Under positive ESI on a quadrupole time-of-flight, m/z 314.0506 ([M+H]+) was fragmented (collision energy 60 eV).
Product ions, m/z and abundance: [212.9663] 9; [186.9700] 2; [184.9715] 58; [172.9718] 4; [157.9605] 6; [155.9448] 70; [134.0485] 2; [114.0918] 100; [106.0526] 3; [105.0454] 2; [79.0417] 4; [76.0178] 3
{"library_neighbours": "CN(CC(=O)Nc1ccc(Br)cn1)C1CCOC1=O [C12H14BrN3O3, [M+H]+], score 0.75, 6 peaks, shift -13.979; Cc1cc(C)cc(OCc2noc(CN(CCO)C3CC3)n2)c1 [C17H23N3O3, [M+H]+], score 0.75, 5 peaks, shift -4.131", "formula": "C12H16BrN3O2", "precursor_ion": "C12H17BrN3O2+", "smiles": "CC1COCCN1CC(=O)Nc1ccc(Br)cn1"}
